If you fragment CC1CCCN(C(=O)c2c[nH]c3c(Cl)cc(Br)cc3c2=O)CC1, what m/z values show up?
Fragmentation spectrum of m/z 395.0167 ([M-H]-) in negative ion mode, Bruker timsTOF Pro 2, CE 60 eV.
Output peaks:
• 78.9184/100 = Br-
• 176.9964/6 = C9H4ClNO-
• 254.9073/66 = C9H3BrClNO-
• 256.9173/12
• 257.9103/9
• 315.0919/23
• 316.0934/13 = C17H17ClN2O2-
• 395.0143/15 = C17H17BrClN2O2-
Ion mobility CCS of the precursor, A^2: 184.3
